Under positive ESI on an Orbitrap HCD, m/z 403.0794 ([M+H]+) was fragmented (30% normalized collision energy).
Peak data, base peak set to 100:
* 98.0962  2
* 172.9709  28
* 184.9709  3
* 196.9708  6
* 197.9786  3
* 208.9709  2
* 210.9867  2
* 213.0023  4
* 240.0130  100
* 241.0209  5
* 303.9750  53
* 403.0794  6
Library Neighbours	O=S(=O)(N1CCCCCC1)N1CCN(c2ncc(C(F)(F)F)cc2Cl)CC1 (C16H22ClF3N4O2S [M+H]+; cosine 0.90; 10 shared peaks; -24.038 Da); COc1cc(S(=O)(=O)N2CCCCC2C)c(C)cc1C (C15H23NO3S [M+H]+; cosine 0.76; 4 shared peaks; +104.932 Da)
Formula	C15H23BrN4O2S
Rdbe	6
Smiles	CC1CCN(S(=O)(=O)N2CCN(c3ccc(Br)cn3)CC2)CC1
